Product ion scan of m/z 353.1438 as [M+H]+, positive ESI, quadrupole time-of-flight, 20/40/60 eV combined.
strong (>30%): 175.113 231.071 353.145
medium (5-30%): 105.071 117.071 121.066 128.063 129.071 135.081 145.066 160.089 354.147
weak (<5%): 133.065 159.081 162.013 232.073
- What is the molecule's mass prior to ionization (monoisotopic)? 352.1358
- Give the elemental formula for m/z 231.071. C11H11N4S+
- Determine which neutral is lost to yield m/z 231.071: C8H10O
- Anyone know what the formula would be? C19H20N4OS
- Functional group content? methoxy; aniline nitrogen; benzene ring; pyridine; pyrrolidine
- Identify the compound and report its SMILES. COc1ccc(C2CCCN2c2nnc(-c3ccccn3)s2)cc1C
